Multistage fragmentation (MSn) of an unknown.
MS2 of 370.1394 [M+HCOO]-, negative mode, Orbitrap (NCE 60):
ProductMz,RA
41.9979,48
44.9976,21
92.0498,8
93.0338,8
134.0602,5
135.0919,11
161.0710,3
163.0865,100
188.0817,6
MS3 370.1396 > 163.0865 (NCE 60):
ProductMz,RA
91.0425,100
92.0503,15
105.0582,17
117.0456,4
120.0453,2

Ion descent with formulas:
C19H20N3O5- -(C10H9NO4)-> C9H11N2O-
- Formula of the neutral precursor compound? C18H19N3O3
- Output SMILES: CN(C)C(=O)c1cccc(NC(=O)NC2COc3ccccc32)c1
